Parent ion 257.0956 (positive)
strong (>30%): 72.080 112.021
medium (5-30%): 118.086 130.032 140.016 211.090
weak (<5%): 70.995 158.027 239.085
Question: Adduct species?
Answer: [M+H]+
Question: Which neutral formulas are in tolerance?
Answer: C9H10F2N6O (-0.4 ppm), C11H16N2O3S (+0.6 ppm), C9H18FO5P (+2.9 ppm), C11H14ClFN4 (-3.0 ppm), C8H14F2N2O5 (+4.9 ppm); 14 CHNOPSFCl formulas within 5 ppm
Question: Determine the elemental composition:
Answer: C11H16N2O3S
Question: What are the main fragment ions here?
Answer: 211.090 C10H15N2OS+, 140.016 C6H6NOS+, 118.086 C5H12NO2+, 112.021 C5H6NS+, 72.080 C4H10N+
Question: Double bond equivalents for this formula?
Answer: 5
Question: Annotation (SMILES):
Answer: CCC(C(=O)O)N(C)C(=O)Cc1csc(C)n1
Question: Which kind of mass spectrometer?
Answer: Orbitrap ID-X
Question: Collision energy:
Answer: NCE 30
